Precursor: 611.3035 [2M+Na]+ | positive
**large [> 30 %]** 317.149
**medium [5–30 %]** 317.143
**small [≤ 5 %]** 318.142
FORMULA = C15H22N2O4
RDBE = 6
INSTRUMENT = Bruker timsTOF Pro 2
COLLISION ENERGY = 20 eV
CCS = 236.8
